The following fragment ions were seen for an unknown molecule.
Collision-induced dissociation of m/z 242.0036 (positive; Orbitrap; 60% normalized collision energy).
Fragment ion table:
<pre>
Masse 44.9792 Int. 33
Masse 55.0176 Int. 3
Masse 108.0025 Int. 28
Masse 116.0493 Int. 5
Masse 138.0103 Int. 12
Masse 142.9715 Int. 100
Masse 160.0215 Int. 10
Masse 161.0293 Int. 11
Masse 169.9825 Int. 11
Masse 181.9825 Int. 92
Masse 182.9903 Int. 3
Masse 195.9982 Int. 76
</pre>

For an [M+H]+ ion, the uncharged species has mass 242.0036 - 1.0073 = 240.9963 Da.
Accurate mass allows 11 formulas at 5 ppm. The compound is C10H8ClNO2S (-0.4 ppm, 7 rings plus double bonds).
What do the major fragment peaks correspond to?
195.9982 C9H7ClNS+, loss of formic acid (or H2O + CO) (CH2O2)
182.9903 C8H6ClNS+, loss of C2H3O2
181.9825 C8H5ClNS+, loss of acetic acid (C2H4O2)
169.9825 C7H5ClNS+, loss of C3H4O2
161.0293 C9H7NS+, loss of CH2ClO2
160.0215 C9H6NS+, loss of CH3ClO2
Our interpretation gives 3-(5-chloro-1,3-benzothiazol-2-yl)propanoic acid (C10H8ClNO2S): c1cc(Cl)cc2nc(CCC(=O)O)sc12
